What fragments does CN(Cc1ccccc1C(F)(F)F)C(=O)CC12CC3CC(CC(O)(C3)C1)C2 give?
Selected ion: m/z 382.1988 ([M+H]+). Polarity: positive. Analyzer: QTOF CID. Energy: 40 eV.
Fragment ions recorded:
[93.0704, 11] / [95.0495, 5] / [107.0860, 7] / [109.0655, 3] / [133.1016, 7] / [150.0718, 100] / [151.1121, 37] / [159.0422, 25] / [192.0825, 8] / [212.0887, 13] /
[362.1937, 17] / [382.1996, 22]
Collision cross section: 186.5
